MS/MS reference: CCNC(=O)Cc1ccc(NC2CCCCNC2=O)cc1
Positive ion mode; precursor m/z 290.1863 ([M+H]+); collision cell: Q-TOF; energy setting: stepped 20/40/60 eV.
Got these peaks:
84.081 = 970 C5H10N+ | 106.066 = 337 C7H8N+ | 144.081 = 143 C10H10N+ | 172.113 = 79 C12H14N+ | 173.120 = 92 C12H15N+ | 179.118 = 155 C10H15N2O+ | 200.108 = 89 C13H14NO+ | 217.134 = 300 C13H17N2O+ | 245.129 = 101 C14H17N2O2+ | 245.166 = 1000 C15H21N2O+ | 262.192 = 82 C15H24N3O+ | 290.187 = 439 C16H24N3O2+
Ion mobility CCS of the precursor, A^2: 178.4
